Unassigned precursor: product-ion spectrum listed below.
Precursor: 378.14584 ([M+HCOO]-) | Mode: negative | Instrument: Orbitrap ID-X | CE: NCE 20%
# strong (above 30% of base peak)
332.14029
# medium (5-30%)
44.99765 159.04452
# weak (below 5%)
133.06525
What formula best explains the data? C20H19N3O2
Please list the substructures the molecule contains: amide; benzene ring; pyrazole
Annotated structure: c1(NC(=O)C2CCOc3ccccc32)cnn(Cc2ccccc2)c1
